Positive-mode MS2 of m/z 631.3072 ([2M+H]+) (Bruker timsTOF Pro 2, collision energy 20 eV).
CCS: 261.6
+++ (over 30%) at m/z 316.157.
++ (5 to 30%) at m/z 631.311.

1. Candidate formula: C16H18FN5O
2. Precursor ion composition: C32H37F2N10O2+
3. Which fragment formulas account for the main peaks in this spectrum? 316.157 C16H19FN5O+
